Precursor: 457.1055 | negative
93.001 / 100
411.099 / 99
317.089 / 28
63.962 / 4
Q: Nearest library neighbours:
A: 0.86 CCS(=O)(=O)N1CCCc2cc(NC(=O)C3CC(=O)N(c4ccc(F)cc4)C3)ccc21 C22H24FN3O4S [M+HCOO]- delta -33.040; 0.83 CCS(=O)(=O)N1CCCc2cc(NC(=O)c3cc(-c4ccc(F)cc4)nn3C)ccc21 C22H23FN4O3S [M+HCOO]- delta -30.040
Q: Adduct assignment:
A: [M+HCOO]-
Q: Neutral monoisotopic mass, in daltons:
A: 412.1068
Q: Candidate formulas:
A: C19H19F3N2O3S (+1.1 ppm), C11H19Cl2FN10O2 (+4.7 ppm), C16H20N4O7S (+4.9 ppm); 121 CHNOPSFCl formulas within 5 ppm
Q: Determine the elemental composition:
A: C19H19F3N2O3S
Q: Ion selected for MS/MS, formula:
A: C20H20F3N2O5S-
Q: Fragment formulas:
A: 411.099 C19H18F3N2O3S-, 63.962 O2S-
Q: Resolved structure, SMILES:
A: CCS(=O)(=O)N1CCCc2cc(NC(=O)c3ccccc3C(F)(F)F)ccc21
Q: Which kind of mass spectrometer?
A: Orbitrap ID-X
Q: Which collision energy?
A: NCE 15
